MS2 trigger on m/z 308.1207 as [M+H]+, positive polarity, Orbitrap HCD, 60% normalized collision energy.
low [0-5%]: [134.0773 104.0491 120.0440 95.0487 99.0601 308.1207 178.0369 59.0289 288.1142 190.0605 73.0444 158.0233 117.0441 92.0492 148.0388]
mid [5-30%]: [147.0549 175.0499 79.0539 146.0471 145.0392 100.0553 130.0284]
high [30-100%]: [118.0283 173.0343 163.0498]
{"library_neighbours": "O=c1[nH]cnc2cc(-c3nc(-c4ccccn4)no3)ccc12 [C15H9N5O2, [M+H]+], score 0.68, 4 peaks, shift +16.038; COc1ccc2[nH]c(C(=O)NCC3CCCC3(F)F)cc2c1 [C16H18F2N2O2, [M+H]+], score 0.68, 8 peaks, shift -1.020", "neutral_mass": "307.1132", "formula": "C15H15F2N3O2", "fragments": "175.0499 C9H7N2O2+, 173.0343 C9H5N2O2+, 147.0549 C8H7N2O+", "smiles": "O=C(c1ccc2c(=O)[nH]cnc2c1)N1CCC(C(F)F)CC1"}
